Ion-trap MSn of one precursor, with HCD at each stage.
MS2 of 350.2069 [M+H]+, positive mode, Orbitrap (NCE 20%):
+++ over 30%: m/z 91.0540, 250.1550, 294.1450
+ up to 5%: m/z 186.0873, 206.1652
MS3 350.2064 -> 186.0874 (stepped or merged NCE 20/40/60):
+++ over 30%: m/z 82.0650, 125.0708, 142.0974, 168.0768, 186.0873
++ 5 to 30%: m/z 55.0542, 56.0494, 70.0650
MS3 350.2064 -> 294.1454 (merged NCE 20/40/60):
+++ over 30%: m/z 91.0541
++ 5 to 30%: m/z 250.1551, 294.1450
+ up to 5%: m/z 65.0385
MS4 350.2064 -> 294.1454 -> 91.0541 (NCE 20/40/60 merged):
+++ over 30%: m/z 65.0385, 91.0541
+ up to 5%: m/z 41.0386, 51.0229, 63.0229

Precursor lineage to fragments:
C18H28N3O4+ -(C11H16O)-> C7H12N3O3+
C18H28N3O4+ -(C4H8)-> C14H20N3O4+ -(C7H13N3O4)-> C7H7+
Proposed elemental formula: C18H27N3O4
Tentative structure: CC(C)(C)OC(=O)N1CCC(NC(=O)OCc2ccccc2)C(N)C1
